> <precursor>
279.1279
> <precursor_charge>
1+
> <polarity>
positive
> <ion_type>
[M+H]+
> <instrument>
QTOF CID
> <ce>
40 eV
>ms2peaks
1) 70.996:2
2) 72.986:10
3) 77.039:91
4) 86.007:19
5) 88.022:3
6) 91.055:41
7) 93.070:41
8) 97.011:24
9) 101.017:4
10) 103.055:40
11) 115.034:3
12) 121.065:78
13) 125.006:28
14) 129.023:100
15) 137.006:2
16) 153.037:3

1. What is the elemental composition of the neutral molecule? C13H18N4OS
2. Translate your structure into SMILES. CC(C)Cn1nnnc1SCCOc1ccccc1
